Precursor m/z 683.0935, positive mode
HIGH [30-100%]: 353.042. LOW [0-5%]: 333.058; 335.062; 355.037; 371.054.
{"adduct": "[2M+Na]+", "neutral_mass": "330.0520", "formula": "C15H11ClN4O3", "instrument": "Bruker timsTOF Pro 2", "collision_energy": "40 eV", "ccs": "233.9"}
